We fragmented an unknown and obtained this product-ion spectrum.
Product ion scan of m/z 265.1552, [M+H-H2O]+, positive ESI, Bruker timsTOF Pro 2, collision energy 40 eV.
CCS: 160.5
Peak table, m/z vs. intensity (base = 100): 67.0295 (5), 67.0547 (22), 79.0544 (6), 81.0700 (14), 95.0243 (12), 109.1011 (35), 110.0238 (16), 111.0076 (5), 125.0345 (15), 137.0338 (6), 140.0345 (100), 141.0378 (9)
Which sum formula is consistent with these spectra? C14H22N2O4
SMILES: COCc1nocc1C(=O)NCC1(O)CCCC1(C)C
